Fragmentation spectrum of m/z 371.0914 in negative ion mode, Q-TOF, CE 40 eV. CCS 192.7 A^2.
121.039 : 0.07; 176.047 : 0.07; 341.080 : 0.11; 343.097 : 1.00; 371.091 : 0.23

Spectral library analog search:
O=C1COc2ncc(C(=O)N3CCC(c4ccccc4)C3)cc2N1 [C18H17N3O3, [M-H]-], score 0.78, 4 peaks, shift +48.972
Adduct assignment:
[M-H]-
Theoretical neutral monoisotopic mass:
372.0989
Possible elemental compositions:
C10H18ClF5N4O3 (-0.2 ppm), C18H17ClN4O3 (-0.6 ppm), C10H21ClN6O5S (+1.1 ppm), C13H26Cl2N4S2 (+2.9 ppm), C10H14FN10O3P (+4.0 ppm); 142 CHNOPSFCl formulas within 10 ppm
Anyone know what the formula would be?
C18H17ClN4O3
Losses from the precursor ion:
CO (carbon monoxide) to 343.097; CH2O (formaldehyde) to 341.080
Q: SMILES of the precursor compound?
O=C1COc2ncc(C(=O)N3CCNC(c4ccccc4Cl)C3)cc2N1
